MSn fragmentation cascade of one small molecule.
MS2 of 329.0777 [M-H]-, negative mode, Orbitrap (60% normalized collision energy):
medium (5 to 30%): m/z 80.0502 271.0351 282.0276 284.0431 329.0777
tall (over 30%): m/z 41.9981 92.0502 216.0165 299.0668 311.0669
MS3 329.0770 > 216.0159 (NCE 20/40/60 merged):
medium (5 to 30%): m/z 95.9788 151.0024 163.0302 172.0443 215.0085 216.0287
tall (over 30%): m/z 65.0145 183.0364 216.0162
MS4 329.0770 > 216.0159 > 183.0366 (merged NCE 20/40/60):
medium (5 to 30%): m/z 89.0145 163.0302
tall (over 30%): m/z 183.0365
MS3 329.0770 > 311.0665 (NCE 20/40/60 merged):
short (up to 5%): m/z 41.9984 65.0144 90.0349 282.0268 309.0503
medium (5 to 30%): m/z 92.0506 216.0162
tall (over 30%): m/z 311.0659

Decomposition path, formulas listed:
C17H14FN2O2S- -(C6H9O2)-> C11H5FN2S- -(HS)-> C11H4FN2-
C17H14FN2O2S- -(H2O)-> C17H12FN2OS-
Best-fit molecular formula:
C17H15FN2O2S
Give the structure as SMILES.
O=c1[nH]c(C2CCOCC2)nc2cc(-c3ccc(F)cc3)sc12
